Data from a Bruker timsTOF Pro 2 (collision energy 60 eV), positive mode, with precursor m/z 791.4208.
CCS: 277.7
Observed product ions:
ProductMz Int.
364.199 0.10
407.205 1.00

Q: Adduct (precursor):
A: [2M+Na]+
Q: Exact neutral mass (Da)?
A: 384.2161
Q: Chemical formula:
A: C21H28N4O3
Q: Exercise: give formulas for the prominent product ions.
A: 407.205 C21H28N4NaO3+; 364.199 C20H27N3NaO2+
Q: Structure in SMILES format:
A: NC(=O)NC(Cc1c[nH]c2ccccc12)C(=O)N1CCOC2(CCCCC2)C1
